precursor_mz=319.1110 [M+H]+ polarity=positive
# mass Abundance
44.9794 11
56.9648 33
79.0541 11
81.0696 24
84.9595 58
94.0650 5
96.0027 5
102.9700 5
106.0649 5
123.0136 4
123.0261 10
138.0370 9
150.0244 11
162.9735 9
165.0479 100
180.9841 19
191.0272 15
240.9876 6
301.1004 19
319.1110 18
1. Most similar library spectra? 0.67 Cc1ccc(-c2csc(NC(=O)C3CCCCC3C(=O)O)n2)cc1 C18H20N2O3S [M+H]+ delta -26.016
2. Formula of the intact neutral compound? C16H18N2O3S
3. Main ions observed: 301.1004 C16H17N2O2S+; 165.0479 C8H9N2S+; 81.0696 C6H9+
4. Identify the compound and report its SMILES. Cc1cccc2sc(NC(=O)C3CCCCC3C(=O)O)nc12
5. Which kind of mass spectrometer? Orbitrap ID-X, MSn scans merged into one pseudo-MS2
6. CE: stepped or merged NCE 20/30/40/60
